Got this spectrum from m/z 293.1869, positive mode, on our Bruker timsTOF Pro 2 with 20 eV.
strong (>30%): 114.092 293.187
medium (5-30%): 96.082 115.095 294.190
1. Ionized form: [M+H]+
2. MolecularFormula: C16H24N2O3
3. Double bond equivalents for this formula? 6
4. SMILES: CCOc1cccc(CNC(=O)C2(C)CC(O)CN2C)c1
